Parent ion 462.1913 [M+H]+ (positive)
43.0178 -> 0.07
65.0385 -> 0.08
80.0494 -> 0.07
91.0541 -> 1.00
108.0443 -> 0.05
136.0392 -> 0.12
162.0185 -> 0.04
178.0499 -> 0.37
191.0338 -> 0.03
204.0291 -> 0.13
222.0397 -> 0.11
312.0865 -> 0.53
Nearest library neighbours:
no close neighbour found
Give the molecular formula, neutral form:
C27H27NO6
Any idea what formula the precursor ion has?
C27H28NO6+
Can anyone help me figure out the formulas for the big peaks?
312.0865 C17H14NO5+, 178.0499 C9H8NO3+, 91.0541 C7H7+
Assigned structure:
CCCCOc1ccccc1C1C(C(=O)OCc2ccccc2)=C(N)Oc2cc(C)oc(=O)c21
Instrument:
Orbitrap ID-X, MSn scans merged into one pseudo-MS2
Collision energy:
stepped or merged NCE 15/20/40/60
